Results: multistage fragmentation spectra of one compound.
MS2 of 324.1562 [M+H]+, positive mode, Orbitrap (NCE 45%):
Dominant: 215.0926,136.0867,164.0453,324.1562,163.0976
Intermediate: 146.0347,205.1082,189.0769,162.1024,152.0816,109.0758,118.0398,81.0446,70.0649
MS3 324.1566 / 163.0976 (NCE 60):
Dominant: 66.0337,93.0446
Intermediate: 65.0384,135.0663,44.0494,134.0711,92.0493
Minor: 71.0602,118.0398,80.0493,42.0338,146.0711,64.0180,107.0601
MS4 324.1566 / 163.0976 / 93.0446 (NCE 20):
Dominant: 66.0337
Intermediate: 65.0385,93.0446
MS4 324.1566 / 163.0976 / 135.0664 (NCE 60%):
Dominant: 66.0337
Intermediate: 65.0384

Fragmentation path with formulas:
C16H18N7O+, minus C8H7N3O gives C8H11N4+, minus C3H6N2 gives C5H5N2+
C16H18N7O+, minus C8H7N3O gives C8H11N4+, minus C2H4 gives C6H7N4+
formula: C16H17N7O
smiles: Cc1cncnc1N1CCN(C(=O)c2ccc3nccn3n2)CC1
